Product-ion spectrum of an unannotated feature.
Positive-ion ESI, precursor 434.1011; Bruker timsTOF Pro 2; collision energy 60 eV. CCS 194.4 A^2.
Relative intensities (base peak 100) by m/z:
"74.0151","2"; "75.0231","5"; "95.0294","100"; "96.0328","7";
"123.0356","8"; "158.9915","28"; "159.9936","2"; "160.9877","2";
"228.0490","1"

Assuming [M+H]+, subtracting the adduct gives 434.1011 - 1.0073 = 433.0938 Da for the neutral.
Taking C20H20FN3O3S2 from the 258 candidates at 10 ppm (+1.9 ppm error, RDBE 12).
Peak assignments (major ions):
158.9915 C6H4FO2S+, loss of C14H17N3OS
95.0294 C6H4F+, loss of C14H17N3O3S2
75.0231 C6H3+, loss of C14H18FN3O3S2
Conclusion: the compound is N#CCCSc1ccccc1NC(=O)C1CCCN1S(=O)(=O)c1ccc(F)cc1, formula C20H20FN3O3S2.
